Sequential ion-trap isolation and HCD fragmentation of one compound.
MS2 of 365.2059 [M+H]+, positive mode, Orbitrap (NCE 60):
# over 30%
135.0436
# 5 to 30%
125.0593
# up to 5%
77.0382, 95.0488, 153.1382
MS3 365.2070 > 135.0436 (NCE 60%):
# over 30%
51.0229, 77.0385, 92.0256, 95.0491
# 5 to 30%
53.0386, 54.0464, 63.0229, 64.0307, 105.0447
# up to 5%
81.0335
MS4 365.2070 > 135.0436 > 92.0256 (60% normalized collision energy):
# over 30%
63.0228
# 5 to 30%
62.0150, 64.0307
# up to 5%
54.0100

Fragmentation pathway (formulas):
C19H29N2O5+ -(C11H22N2O3)-> C8H7O2+ -(C2H3O)-> C6H4O+
{"formula": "C19H28N2O5", "smiles": "COC(=O)C(CC(C)C)NC(=O)CCCNC(=O)c1ccc(OC)cc1"}
